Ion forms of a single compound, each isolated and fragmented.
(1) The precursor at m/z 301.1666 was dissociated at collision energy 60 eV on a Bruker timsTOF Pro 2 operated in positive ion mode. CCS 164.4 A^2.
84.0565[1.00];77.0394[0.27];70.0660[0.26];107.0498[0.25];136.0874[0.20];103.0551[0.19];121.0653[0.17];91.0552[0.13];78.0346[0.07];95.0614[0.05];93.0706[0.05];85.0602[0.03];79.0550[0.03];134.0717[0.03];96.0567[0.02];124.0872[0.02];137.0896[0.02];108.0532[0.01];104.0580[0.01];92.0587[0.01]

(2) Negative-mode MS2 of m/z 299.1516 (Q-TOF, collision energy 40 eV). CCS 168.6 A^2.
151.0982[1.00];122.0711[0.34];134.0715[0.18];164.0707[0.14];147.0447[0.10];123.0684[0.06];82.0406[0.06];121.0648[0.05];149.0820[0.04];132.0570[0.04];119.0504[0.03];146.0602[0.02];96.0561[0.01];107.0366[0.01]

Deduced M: 300.1593 from 301.1666 as [M+H]+; 300.1589 from 299.1516 as [M-H]-.
{"formula": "C16H20N4O2", "fragments": "from the [M-H]- precursor, 164.0707 C9H10NO2-; 151.0982 C7H11N4-; 147.0447 C9H7O2-; 134.0715 C7H8N3-; 122.0711 C6H8N3-", "smiles": "Cc1nc(C2CCCN2C(=O)CCc2cccc(O)c2)n[nH]1"}
